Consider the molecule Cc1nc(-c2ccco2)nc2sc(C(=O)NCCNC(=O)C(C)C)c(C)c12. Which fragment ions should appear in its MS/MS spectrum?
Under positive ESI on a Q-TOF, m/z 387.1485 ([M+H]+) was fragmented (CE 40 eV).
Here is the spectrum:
(257.039, 100.0) (C13H9N2O2S+)
(229.044, 39.7) (C12H9N2OS+)
(274.066, 28.3) (C13H12N3O2S+)
(387.150, 15.9) (C19H23N4O3S+)
(300.081, 9.0) (C15H14N3O2S+)
(275.058, 6.8)
(246.070, 6.3) (C12H12N3OS+)
(201.049, 6.1) (C11H9N2S+)
(231.059, 5.9) (C12H11N2OS+)
(136.022, 4.5)
(203.065, 3.9) (C11H11N2S+)
Collision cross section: 196.6
